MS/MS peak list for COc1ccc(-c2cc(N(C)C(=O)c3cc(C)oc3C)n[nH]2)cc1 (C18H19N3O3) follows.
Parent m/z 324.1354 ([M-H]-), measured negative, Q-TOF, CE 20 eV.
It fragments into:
121.030 / 4, 149.072 / 6, 187.075 / 3, 202.099 / 25, 267.102 / 12, 282.125 / 100, 309.112 / 11, 324.136 / 56
CCS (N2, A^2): 184.4
